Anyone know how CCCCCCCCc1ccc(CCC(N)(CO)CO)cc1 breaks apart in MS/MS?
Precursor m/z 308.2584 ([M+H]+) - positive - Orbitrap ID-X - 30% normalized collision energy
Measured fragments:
1) 43.054:11
2) 57.070:63
3) 71.085:60
4) 105.070:97
5) 117.070:17
6) 129.069:12
7) 131.085:25
8) 143.085:60
9) 157.101:35
10) 203.179:14
11) 243.210:19
12) 255.210:100
